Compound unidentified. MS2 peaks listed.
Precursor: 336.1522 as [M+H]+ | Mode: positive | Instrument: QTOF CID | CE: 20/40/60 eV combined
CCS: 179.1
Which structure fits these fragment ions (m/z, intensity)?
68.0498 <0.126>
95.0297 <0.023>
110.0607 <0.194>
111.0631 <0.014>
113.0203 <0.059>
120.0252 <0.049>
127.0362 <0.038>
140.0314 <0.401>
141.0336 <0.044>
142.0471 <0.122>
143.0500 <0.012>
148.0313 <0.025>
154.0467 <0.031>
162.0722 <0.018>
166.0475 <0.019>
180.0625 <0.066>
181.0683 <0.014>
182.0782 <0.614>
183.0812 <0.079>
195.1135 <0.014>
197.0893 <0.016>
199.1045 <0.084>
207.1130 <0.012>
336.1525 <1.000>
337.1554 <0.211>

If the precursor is [M+H]+, then M = 336.1522 - 1.0073 = 335.1449 Da.
46 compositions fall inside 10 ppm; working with C17H19F2N3O2 (+1.2 ppm; RDBE 9).
Top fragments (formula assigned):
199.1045 C10H13F2N2+, loss of C7H7NO2
182.0782 C10H10F2N+, loss of C7H10N2O2
180.0625 C10H8F2N+, loss of C7H12N2O2
142.0471 C7H6F2N+, loss of C10H14N2O2
140.0314 C7H4F2N+, loss of C10H16N2O2
113.0203 C6H3F2+, loss of C11H17N3O2
68.0498 C4H6N+, loss of C13H14F2N2O2
Pieces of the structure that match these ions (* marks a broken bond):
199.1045 *NC1CCN(c2ccc(F)cc2F)C1
182.0782 *C1CCN(c2ccc(F)cc2F)C1
180.0625 *C1CCN(c2ccc(F)cc2F)C1
113.0203 *c1ccc(F)cc1F
Assigned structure C1(NC(=O)Cc2c(C)noc2C)CCN(c2ccc(F)cc2F)C1; molecular formula C17H19F2N3O2.
